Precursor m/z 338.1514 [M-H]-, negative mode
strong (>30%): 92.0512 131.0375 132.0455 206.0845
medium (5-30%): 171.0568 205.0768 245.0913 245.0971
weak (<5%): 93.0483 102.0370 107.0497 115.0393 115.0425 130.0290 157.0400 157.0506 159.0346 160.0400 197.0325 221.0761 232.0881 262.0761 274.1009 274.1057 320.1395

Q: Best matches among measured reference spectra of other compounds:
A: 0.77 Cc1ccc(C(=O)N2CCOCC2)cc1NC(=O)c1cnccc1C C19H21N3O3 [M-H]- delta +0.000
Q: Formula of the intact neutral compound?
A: C19H21N3O3
Q: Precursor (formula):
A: C19H20N3O3-
Q: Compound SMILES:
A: Cc1cncc(C(=O)Nc2cc(C(=O)N3CCOCC3)ccc2C)c1
Q: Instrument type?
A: Bruker timsTOF Pro 2
Q: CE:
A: 60 eV
Q: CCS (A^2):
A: 187.6
